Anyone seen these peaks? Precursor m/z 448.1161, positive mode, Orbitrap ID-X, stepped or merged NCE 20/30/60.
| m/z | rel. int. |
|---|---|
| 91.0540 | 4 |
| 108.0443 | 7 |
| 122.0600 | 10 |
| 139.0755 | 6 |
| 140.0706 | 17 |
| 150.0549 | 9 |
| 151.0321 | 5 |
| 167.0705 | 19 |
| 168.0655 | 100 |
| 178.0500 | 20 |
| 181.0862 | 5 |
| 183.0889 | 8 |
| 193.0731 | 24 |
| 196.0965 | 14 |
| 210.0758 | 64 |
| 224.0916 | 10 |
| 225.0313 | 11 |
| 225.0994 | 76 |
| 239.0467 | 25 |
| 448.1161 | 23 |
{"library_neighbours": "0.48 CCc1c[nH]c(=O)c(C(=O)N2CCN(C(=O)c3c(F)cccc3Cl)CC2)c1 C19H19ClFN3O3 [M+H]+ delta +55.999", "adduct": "[M+H]+", "candidate_formulas": "C21H22FN3O3S2 (+0.4 ppm), C22H22ClNO7 (+0.8 ppm), C26H16F3NO3 (+1.3 ppm), C19H19FN5O5P (-4.4 ppm); 140 CHNOPSFCl formulas within 5 ppm", "formula": "C22H22ClNO7", "fragments": "239.0467 C12H12ClO3+, 225.0994 C11H15NO4+, 210.0758 C10H12NO4+, 193.0731 C10H11NO3+, 168.0655 C8H10NO3+", "rdbe": "12", "smiles": "COc1cc(NC(=O)COc2cc3oc(=O)c(C)c(C)c3cc2Cl)cc(OC)c1OC"}
